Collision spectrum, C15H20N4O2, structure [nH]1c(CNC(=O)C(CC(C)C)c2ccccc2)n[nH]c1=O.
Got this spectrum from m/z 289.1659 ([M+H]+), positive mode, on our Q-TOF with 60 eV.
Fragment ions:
over 30% | 91.0543
5 to 30% | 65.0387 98.0351 105.0701
up to 5% | 77.0387 79.0544 103.0544
CCS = 175.0
